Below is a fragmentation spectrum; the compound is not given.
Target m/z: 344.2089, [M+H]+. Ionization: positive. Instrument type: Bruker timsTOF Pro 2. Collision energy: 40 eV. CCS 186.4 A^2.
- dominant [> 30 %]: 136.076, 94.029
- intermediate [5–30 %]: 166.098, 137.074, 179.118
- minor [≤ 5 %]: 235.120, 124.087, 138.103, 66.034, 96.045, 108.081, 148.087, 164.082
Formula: C18H25N5O2
Smiles: CC(C)n1cccc1C(=O)N1CCOC(c2ccnc(N(C)C)n2)C1
